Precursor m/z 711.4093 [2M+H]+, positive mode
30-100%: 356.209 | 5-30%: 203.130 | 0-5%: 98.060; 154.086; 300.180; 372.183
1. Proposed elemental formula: C19H25N5O2
2. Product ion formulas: 356.209 C19H26N5O2+; 203.130 C11H15N4+; 98.060 C5H8NO+
3. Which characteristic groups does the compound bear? amide; pyridine; piperidine; pyrrolidine
4. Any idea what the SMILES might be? CCC(=O)N1CCC(c2nc(-c3ccc(N4CCCCC4)nc3)no2)C1
5. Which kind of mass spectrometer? Bruker timsTOF Pro 2
6. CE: stepped 20/40/60 eV
7. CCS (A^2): 257.7
